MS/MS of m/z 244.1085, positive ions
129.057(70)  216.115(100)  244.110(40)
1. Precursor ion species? [M+H-CH3OH]+
2. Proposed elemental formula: C14H17N3O3
3. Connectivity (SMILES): COC(=O)CCCC(=O)Nc1cc(C)c2cn[nH]c2c1
4. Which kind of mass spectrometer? Bruker timsTOF Pro 2
5. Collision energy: stepped 20/60 eV
